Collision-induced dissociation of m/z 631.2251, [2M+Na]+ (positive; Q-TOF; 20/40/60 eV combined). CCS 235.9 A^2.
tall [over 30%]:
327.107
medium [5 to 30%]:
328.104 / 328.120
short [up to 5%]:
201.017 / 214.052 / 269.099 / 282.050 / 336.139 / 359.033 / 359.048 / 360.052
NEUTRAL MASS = 304.1172
FORMULA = C14H16N4O4
FRAGMENTS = 327.107 C14H16N4NaO4+
SMILES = CN(Cc1cn(C)nn1)C(=O)c1cccc(OCC(=O)O)c1
